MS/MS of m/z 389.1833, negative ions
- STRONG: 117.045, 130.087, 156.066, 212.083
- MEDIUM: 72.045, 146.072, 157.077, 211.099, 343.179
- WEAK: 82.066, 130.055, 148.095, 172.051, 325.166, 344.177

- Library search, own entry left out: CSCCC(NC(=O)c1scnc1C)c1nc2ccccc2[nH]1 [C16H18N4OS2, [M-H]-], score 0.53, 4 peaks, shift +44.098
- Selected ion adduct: [M+HCOO]-
- Which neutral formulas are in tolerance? C18H24N4O3 (+0.7 ppm), C15H31ClF2N2S (-3.9 ppm), C12H26F2N4O5 (-5.9 ppm), C16H31F3S2 (+9.2 ppm); 44 CHNOPSFCl formulas within 10 ppm
- Give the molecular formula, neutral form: C18H24N4O3
- For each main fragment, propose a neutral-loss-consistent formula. 343.179 C18H23N4O3-, 212.083 C12H10N3O-, 211.099 C12H11N4-, 157.077 C10H9N2-, 156.066 C7H10NO3-, 146.072 C8H8N3-, 130.087 C6H12NO2-, 117.045 C7H5N2-
- Write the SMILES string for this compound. O=C(NCc1nc2ccccc2n1C1CC1)NCC1(O)CCOCC1
- Which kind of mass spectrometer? Bruker timsTOF Pro 2
- CE: 40 eV
- CCS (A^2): 194.0
